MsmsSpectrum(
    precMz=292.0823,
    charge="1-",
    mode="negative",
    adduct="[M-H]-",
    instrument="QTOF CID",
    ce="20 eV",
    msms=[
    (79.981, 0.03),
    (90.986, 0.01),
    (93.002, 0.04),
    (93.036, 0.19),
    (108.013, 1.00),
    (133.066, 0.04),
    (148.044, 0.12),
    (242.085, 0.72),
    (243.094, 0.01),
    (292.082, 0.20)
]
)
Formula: C12H17F2NO3S
Groups: sulfonamide; benzene ring
Smiles: CCC(NS(=O)(=O)CC)c1ccccc1OC(F)F
